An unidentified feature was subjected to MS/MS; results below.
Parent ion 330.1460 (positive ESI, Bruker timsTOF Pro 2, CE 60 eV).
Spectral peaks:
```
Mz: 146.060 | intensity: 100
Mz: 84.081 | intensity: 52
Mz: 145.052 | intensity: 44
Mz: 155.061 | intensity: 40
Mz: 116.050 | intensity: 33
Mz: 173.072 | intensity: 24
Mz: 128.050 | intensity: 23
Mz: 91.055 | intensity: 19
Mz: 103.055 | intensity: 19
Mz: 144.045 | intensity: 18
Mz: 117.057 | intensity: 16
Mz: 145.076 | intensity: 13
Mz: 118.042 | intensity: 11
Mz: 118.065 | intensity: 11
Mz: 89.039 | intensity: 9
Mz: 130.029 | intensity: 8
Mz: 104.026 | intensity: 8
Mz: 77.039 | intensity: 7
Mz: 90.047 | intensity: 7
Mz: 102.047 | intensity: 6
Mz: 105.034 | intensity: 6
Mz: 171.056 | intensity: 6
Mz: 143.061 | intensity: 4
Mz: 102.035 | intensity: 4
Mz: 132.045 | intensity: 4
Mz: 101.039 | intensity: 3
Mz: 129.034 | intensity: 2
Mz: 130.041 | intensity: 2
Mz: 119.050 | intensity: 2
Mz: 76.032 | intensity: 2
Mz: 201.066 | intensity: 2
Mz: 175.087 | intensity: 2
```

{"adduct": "[M+H]+", "formula": "C17H19N3O4", "smiles": "Cn1nc(CC(=O)N2CCCCC2C(=O)O)c2ccccc2c1=O", "name": "1-[2-(3-methyl-4-oxo-3,4-dihydrophthalazin-1-yl)acetyl]piperidine-2-carboxylic acid"}
